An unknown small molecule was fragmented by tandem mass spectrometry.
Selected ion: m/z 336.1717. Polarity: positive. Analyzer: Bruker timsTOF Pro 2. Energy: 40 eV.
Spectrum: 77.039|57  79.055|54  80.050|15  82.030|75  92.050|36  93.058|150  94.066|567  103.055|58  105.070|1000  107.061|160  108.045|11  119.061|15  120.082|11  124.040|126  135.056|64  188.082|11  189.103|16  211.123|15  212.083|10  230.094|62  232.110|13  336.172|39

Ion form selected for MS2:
[M+H]+
Molecule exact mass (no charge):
335.1634
Formula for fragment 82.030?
C4H4NO+
If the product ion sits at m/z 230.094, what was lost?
C8H10
Marker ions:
77.039 = phenyl
Formula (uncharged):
C20H21N3O2
Which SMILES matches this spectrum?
c1(CN(Cc2cccnc2)C(=O)c2c(C)noc2C)ccccc1C
What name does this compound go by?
3,5-dimethyl-N-[(2-methylphenyl)methyl]-N-[(pyridin-3-yl)methyl]-1,2-oxazole-4-carboxamide
